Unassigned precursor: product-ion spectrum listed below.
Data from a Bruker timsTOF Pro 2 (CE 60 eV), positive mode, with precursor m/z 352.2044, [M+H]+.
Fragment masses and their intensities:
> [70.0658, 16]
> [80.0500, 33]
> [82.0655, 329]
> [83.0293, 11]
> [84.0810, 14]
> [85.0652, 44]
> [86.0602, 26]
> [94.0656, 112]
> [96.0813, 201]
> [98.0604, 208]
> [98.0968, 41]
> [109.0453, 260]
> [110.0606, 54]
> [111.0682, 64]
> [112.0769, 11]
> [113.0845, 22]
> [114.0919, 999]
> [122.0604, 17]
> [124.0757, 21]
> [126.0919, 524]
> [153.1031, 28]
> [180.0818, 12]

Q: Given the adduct [M+H]+, what is the neutral mass? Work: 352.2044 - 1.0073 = 351.1971 Da.
Formula: C18H26FN3O3, +3.7 ppm, RDBE 7 (one of 34 candidates at 10 ppm).
Fragment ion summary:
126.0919 C7H12NO+, loss of C11H15FN2O2
114.0919 C6H12NO+, loss of C12H15FN2O2
109.0453 C7H6F+, loss of C11H21N3O3; fluorobenzyl
98.0604 C5H8NO+, loss of C13H19FN2O2
82.0655 C5H8N+, loss of C13H19FN2O3
This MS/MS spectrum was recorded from CNC(=O)C1(COC)CCCN1CC(=O)N(C)Cc1ccccc1F, which has the formula C18H26FN3O3.
